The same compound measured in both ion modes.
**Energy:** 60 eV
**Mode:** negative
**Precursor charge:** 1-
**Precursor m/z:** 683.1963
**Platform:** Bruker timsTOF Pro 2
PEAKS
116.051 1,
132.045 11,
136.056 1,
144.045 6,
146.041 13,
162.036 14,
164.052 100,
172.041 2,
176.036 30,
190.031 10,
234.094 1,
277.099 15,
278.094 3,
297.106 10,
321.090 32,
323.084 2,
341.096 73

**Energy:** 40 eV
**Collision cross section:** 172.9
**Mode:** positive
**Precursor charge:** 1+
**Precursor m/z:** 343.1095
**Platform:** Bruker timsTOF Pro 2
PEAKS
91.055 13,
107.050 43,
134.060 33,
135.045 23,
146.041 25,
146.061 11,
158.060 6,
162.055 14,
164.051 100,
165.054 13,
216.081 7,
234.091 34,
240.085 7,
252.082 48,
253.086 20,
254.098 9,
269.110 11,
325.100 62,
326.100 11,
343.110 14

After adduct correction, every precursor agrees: 342.1018 from 683.1963 as [2M-H]-; 342.1022 from 343.1095 as [M+H]+.
Formula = C18H15FN2O4
Fragments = from the [2M-H]- precursor, 176.036 C9H6NO3-, 164.052 C9H7FNO-, 162.036 C9H5FNO-, 146.041 C9H5FN-, 132.045 C8H6NO-
Smiles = O=C1CC(C(=O)NCc2cccc(C(=O)O)c2)c2ccc(F)cc2N1
